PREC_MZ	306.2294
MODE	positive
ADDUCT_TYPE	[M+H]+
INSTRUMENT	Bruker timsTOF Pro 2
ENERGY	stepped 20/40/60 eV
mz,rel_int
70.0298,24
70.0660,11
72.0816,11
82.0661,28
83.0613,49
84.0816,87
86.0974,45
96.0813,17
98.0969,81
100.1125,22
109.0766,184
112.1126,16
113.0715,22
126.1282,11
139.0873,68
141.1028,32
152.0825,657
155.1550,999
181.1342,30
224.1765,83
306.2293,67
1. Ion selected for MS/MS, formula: C16H28N5O+
2. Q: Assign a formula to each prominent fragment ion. 224.1765 C12H22N3O+; 155.1550 C9H19N2+; 152.0825 C7H10N3O+; 139.0873 C7H11N2O+; 109.0766 C6H9N2+; 98.0969 C6H12N+; 84.0816 C5H10N+; 83.0613 C4H7N2+
3. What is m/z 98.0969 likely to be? C6H12N+
4. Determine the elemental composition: C16H27N5O
5. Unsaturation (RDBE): 6
6. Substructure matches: tertiary amine; urea; pyrazole
7. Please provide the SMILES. Cc1cnn(CCNC(=O)N2CCN(C3CC3)CC(C)C2)c1
